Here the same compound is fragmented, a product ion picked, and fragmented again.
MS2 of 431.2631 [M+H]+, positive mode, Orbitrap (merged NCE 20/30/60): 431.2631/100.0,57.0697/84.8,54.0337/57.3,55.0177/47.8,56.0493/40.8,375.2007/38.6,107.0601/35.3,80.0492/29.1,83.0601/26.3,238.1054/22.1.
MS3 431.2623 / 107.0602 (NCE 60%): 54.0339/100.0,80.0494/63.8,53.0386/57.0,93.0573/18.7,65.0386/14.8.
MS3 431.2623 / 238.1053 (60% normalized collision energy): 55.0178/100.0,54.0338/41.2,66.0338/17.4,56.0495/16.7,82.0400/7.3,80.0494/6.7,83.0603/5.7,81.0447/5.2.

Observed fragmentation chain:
C19H31N10O2+, minus C13H24N8O2 gives C6H7N2+
C19H31N10O2+, minus C11H19N3 gives C8H12N7O2+
Q: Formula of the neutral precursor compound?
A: C19H30N10O2
Q: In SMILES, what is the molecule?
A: CC(C)(C)n1cc(CN(Cc2cn(CC(=O)O)nn2)Cc2cn(C(C)(C)C)nn2)nn1
Q: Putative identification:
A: BTTAA
